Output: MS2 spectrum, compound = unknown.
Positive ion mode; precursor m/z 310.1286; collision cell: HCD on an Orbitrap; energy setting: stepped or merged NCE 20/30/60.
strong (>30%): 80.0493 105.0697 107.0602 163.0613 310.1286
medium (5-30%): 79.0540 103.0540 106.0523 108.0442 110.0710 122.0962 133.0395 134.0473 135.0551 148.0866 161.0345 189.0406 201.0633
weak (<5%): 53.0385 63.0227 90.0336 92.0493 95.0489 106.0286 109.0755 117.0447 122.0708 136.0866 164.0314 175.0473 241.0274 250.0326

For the [M+H]+ case the neutral comes to 310.1286 - 1.0073 = 309.1213 Da.
Filtering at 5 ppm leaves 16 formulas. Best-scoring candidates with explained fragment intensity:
C11H16ClN9 -1.3 ppm, 87%
C9H20FN7S2 +2.5 ppm, 75%
C16H15N5O2 -4.0 ppm, 98%
Best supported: C16H15N5O2, mass error -4.0 ppm, RDBE 12.
Product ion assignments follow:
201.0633 C9H7N5O+, loss of C7H9O
189.0406 C8H5N4O2+, loss of C8H11N
163.0613 C7H7N4O+, loss of C9H9NO
122.0962 C8H12N+, loss of C8H4N4O2
105.0697 C8H9+, loss of C8H7N5O2
103.0540 C8H7+, loss of C8H9N5O2
79.0540 C6H7+, loss of C10H9N5O2
Assign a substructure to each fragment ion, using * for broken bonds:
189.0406 *C(=O)Nc1ccc2[nH]nnc(=O)c2c1
163.0613 *Nc1ccc2[nH]nnc(=O)c2c1
122.0962 *NCCc1ccccc1
105.0697 *CCc1ccccc1
Hence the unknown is O=C(NCCc1ccccc1)Nc1ccc2[nH]nnc(=O)c2c1, corresponding to C16H15N5O2.
